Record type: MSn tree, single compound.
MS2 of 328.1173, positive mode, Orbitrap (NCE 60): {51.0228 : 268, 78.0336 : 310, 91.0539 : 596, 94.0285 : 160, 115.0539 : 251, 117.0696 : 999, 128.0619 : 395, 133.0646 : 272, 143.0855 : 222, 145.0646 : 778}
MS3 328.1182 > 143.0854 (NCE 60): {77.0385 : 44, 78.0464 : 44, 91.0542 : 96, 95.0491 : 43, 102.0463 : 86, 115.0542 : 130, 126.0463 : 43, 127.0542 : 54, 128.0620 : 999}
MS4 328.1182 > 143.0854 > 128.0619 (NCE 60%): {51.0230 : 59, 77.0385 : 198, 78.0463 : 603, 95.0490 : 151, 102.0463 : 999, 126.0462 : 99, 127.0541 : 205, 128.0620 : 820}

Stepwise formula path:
C18H18NO5+ -(C7H7NO5)-> C11H11+ -(CH3)-> C10H8+
Determine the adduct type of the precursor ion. [M+H]+
Top-ranked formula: C18H17NO5
To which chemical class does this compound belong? Benzenoids > Benzene and substituted derivatives > Nitrobenzenes
Give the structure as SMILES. O=C1OC(COc2ccccc2[N+](=O)[O-])CC1Cc1ccccc1
What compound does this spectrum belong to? 3BDO
